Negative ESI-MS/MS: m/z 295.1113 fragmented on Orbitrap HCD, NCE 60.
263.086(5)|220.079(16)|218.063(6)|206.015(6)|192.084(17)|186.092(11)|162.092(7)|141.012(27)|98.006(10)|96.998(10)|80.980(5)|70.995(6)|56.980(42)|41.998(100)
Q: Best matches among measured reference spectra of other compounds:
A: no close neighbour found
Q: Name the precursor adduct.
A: [M-H]-
Q: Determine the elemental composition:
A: C14H20N2O3S
Q: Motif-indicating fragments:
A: 41.998 = cyanate
Q: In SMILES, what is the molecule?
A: C1CCCCCC1(OC)C(=O)Nc1csc(C(N)=O)c1
